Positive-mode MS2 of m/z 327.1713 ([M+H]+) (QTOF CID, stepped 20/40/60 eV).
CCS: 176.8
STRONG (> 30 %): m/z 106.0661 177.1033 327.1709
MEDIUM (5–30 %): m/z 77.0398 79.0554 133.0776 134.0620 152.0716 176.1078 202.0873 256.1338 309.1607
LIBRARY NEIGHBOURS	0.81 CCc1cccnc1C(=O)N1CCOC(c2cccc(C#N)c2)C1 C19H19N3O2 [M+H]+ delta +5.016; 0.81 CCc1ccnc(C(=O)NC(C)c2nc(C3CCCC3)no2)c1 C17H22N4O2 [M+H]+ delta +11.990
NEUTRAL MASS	326.1630
FORMULA	C19H22N2O3
PRECURSOR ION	C19H23N2O3+
FRAGMENTS	177.1033 C10H13N2O+, 176.1078 C11H14NO+, 106.0661 C7H8N+
SMILES	COc1cccc(C2CN(C(=O)c3cc(C)c(C)cn3)CCO2)c1
